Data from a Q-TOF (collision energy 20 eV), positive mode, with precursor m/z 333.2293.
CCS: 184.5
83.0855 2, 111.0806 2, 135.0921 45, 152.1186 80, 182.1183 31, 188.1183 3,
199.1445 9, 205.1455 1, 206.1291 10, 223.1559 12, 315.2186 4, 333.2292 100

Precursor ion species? [M+H]+. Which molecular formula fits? C18H28N4O2. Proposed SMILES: O=C(CCNC(=O)C1CCCCC1)NCc1[nH]nc2c1CCCC2. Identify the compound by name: 3-(cyclohexylformamido)-N-[(4,5,6,7-tetrahydro-2H-indazol-3-yl)methyl]propanamide.
